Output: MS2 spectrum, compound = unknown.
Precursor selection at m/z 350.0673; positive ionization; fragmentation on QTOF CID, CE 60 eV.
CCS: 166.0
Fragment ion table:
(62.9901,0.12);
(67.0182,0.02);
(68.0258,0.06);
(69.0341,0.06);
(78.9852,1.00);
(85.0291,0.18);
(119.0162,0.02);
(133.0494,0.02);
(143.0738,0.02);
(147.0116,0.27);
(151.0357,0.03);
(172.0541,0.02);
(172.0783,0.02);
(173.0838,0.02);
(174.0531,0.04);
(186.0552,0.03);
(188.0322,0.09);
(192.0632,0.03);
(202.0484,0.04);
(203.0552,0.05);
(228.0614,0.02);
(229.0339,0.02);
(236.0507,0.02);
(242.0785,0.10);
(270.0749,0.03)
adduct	[M+H]+
formula	C14H14F3NO4S
groups	amide; benzene ring; trifluoromethyl
smiles	CS(=O)(=O)C1(C(=O)N2CCOc3ccc(C(F)(F)F)cc32)CC1
name	4-(1-methanesulfonylcyclopropanecarbonyl)-6-(trifluoromethyl)-3,4-dihydro-2H-1,4-benzoxazine
